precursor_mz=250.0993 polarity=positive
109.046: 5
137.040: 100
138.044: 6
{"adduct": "[M+H]+", "formula": "C12H12FN3O2", "smiles": "Cc1nc(CNC(=O)c2cc(F)ccc2C)no1", "instrument": "Bruker timsTOF Pro 2", "collision_energy": "20 eV", "ccs": "222.1"}
